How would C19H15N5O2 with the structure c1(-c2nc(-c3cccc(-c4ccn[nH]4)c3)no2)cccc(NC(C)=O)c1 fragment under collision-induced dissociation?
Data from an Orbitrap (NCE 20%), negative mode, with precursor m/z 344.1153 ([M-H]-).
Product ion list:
(210.0230 : 0.07)  (301.1098 : 0.04)  (302.1046 : 0.24)  (344.1151 : 1.00)
